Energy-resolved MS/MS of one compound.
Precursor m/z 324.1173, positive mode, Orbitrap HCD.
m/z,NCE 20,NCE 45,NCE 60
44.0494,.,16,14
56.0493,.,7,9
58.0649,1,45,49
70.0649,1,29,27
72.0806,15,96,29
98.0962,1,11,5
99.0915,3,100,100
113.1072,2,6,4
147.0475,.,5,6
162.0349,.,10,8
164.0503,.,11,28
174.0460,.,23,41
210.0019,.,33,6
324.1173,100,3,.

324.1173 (C15H19FN3O2S+) rules the low-energy spectrum, and 99.0915 (C5H11N2+) rules the high-energy one.
- How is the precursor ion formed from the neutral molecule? [M+H]+
- Anyone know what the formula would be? C15H18FN3O2S
- Class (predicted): Organoheterocyclic compounds > Isoquinolines and derivatives
- Structure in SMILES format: CC1CNCCCN1S(=O)(=O)c1cccc2cncc(F)c12
- What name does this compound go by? Ripasudil
